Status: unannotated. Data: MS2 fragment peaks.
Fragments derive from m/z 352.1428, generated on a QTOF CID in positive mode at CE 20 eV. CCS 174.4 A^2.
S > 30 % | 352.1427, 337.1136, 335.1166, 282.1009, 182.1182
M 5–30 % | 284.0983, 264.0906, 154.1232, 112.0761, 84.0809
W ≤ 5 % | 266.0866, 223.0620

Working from [M+H]+: M = 352.1428 - 1.0073 = 351.1355 Da.
Elemental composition C17H22ClN3O3 (+1.6 ppm, RDBE 8), picked from 68 formulas within 10 ppm.
The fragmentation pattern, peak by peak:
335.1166 C17H20ClN2O3+, loss of ammonia (H3N)
282.1009 C13H17ClN3O2+, loss of C4H6O
264.0906 C13H15ClN3O+, loss of C4H8O2
182.1182 C10H16NO2+, loss of C7H7ClN2O
154.1232 C9H16NO+, loss of C8H7ClN2O2
112.0761 C6H10NO+, loss of C11H13ClN2O2
84.0809 C5H10N+, loss of C12H13ClN2O3; tetrahydropyridinium (piperidine type)
Each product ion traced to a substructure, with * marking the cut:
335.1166 *C(=O)c1cc(NC(=O)C2CCCN(C(=O)C(C)C)C2)ccc1Cl
282.1009 *N1CCCC(C(=O)Nc2ccc(Cl)c(C(N)=O)c2)C1
182.1182 *C(=O)C1CCCN(C(=O)C(C)C)C1
154.1232 *C1CCCN(C(=O)C(C)C)C1
Confirmed: CC(C)C(=O)N1CCCC(C(=O)Nc2ccc(Cl)c(C(N)=O)c2)C1 (C17H22ClN3O3).
